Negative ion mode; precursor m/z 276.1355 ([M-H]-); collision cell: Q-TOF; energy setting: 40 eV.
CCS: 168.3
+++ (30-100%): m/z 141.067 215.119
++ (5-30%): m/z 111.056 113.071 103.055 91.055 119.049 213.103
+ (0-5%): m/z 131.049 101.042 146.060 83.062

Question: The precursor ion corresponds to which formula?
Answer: C14H18N3O3-
Question: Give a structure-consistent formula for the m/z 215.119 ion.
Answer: C13H15N2O-
Question: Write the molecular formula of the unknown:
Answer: C14H19N3O3
Question: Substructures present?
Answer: amide; alcohol; urea; benzene ring; pyrrolidine
Question: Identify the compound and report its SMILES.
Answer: NC(=O)N1CCC(NC(=O)C(O)Cc2ccccc2)C1
